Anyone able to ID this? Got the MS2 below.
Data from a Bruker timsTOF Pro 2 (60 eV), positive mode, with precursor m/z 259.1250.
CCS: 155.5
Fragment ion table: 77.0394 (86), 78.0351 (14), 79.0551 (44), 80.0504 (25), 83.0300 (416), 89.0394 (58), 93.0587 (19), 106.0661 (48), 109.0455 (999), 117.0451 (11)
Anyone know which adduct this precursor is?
[M+H]+
What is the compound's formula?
C15H15FN2O
Substance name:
3-cyclopropyl-N-[(2-fluorophenyl)methyl]-1H-pyrrole-2-carboxamide
Inferred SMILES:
O=C(NCc1ccccc1F)c1[nH]ccc1C1CC1
